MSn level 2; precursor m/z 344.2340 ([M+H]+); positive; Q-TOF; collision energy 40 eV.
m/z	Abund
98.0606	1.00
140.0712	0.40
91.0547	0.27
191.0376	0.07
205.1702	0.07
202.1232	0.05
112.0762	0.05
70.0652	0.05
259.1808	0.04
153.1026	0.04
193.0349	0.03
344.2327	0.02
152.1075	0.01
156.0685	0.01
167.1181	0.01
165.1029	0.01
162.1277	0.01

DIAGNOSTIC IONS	91.0547 = benzyl/tropylium; 70.0652 = pyrrolinium (proline/pyrrolidine immonium)
FORMULA	C20H29N3O2
RDBE	8
GROUPS	amide; lactam; tertiary amine; benzene ring
SMILES	CC1CN(Cc2ccccc2)CCCN1C(=O)CCN1CCCC1=O
